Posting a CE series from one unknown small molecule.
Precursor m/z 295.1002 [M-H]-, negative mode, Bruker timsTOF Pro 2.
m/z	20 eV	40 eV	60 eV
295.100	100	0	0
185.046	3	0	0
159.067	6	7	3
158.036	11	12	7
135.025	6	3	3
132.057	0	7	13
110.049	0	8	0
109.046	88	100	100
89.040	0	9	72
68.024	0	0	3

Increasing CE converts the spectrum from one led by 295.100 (C16H12FN4O-) to one led by 109.046 (C7H6F-).
{"fragments": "109.046 C7H6F-, 89.040 C7H5-", "formula": "C16H13FN4O", "smiles": "O=C(Cc1cccc(F)c1)Nc1cccc(-n2cnnc2)c1"}
